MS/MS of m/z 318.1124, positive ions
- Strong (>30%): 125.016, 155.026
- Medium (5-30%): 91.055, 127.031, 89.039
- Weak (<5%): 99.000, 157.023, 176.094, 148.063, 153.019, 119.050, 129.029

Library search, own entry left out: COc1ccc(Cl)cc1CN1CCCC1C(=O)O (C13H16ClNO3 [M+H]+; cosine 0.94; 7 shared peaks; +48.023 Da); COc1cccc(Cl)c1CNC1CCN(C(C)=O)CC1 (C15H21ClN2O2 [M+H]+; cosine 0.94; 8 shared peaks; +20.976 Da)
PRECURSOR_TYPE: [M+H]+
What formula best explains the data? C15H16ClN5O
Class-specific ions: 125.016 = chlorobenzyl, 91.055 = benzyl/tropylium
What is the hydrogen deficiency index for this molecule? 10
Write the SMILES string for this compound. CCn1cnc2c(NCc3cccc(Cl)c3OC)ncnc21
MS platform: Bruker timsTOF Pro 2
Collision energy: 40 eV
Collision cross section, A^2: 171.9
